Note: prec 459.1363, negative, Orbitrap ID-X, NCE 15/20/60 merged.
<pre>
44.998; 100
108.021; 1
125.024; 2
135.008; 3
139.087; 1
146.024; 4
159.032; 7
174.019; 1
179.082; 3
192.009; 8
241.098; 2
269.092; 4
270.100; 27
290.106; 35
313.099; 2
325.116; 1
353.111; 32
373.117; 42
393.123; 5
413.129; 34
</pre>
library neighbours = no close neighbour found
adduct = [M+HCOO]-
candidate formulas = C17H20F6N2O3 (+0.7 ppm), C12H27ClN8O2S2 (-1.4 ppm), C20H22N4O4S (+4.6 ppm); 92 CHNOPSFCl formulas within 5 ppm
formula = C17H20F6N2O3
fragments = 413.129 C17H19F6N2O3-, 393.123 C17H18F5N2O3-, 373.117 C17H17F4N2O3-, 353.111 C15H15F6N2O-
neutral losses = CH2O2 (formic acid from the adduct) to 413.129
class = Benzoic acids and derivatives
smiles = O=C(NCC1CCCCN1)c1cc(OCC(F)(F)F)ccc1OCC(F)(F)F
name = flecainide
